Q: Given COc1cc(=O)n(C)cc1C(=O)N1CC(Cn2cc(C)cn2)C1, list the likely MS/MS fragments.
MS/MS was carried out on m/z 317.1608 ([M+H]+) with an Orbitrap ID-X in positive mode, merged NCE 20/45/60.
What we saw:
SMALL PEAKS [0-5%]:
69.033 [C4H5O+], 135.091 [C8H11N2+], 140.070 [C7H10NO2+], 152.034 [C7H6NO3+]
MID-SIZE PEAKS [5-30%]:
95.060 [C5H7N2+], 125.023, 153.102 [C8H13N2O+], 178.097 [C9H12N3O+], 195.076 [C9H11N2O3+], 235.108 [C12H15N2O3+]
BIG PEAKS [30-100%]:
166.050 [C8H8NO3+], 317.161 [C16H21N4O3+]
